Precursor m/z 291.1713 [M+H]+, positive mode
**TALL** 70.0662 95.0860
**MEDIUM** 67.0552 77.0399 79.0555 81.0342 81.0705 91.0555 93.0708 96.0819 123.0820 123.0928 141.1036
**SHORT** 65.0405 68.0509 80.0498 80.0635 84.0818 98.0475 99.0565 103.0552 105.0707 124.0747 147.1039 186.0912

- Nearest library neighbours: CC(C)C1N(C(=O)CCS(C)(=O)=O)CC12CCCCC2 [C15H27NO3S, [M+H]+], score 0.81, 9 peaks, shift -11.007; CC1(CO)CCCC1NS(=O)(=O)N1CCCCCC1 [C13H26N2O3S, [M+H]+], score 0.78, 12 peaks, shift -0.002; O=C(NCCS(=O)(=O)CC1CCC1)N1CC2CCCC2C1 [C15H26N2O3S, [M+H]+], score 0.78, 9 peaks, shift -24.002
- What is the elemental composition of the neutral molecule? C16H22N2O3
- Putative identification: 2-[2-oxo-1-(prop-2-en-1-yl)pyrrolidin-3-yl]-2-azaspiro[4.5]decane-1,3-dione
- Structural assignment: O=C1N(C2CCN(CC=C)C2=O)C(=O)CC12CCCCC2
- MS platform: Bruker timsTOF Pro 2
- Energy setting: 60 eV
- Collision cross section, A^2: 167.1
